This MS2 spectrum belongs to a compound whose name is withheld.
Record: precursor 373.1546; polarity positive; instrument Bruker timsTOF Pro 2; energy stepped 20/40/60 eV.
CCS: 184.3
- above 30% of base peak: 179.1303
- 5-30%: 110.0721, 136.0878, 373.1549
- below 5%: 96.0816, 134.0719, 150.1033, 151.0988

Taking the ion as [M+H]+, the neutral mass is 373.1546 - 1.0073 = 372.1473 Da.
Taking C18H21ClN6O from the 96 candidates at 10 ppm (+2.1 ppm error, RDBE 11).
Which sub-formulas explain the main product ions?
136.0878 C7H10N3+, loss of C11H12ClN3O
110.0721 C5H8N3+, loss of C13H14ClN3O
Answer: 1-{2-[3-(4-chlorophenyl)-1,2,4-oxadiazol-5-yl]ethyl}-3-(5-methyl-1H-1,2,4-triazol-3-yl)piperidine; C18H21ClN6O; Cc1nc(C2CCCN(CCc3nc(-c4ccc(Cl)cc4)no3)C2)n[nH]1
